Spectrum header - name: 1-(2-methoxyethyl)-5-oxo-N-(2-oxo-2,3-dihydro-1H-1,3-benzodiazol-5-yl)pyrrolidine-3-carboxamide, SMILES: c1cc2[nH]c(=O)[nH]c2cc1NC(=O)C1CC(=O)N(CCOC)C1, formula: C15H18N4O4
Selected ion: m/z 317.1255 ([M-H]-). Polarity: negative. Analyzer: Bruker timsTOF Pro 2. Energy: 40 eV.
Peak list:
small peaks [<5%]	65.0155
mid-size peaks [5-30%]	317.1265 [C15H17N4O4-] / 230.0565 [C11H8N3O3-] / 202.0600 / 174.0307 [C8H4N3O2-]
big peaks [>30%]	148.0516 [C7H6N3O-] / 147.0440
CCS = 176.5
